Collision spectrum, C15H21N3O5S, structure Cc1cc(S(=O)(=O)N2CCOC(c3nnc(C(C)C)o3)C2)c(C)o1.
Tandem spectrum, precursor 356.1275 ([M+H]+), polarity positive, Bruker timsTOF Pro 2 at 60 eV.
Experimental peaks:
#m/z,intensité
84.0456,0.119
85.0771,0.066
95.0501,0.726
97.0773,0.101
111.0448,1.000
113.0718,0.242
135.0457,0.099
139.0874,0.182
143.0165,0.293
159.0118,0.156
164.0826,0.129
166.0985,0.251
Collision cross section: 181.0
